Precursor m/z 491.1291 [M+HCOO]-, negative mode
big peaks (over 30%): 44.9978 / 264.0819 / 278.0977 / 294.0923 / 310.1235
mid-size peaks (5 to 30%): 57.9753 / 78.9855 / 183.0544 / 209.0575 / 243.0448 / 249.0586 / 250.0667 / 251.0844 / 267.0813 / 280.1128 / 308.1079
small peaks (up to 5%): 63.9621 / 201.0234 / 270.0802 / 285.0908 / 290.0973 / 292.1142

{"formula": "C22H23FN2O5S", "fragments": "292.1142 C19H15FNO-, 285.0908 C12H17N2O4S-, 78.9855 CH3O2S-, 63.9621 O2S-, 57.9753 CNS-", "class": "2-arylbenzofuran flavonoids", "smiles": "O=S(C)(=O)N(CCO)c1cc2oc(-c3ccc(F)cc3)c(C(=O)NC)c2cc1C1CC1", "name": "Nesbuvir", "instrument": "Orbitrap ID-X", "collision_energy": "NCE 60%"}
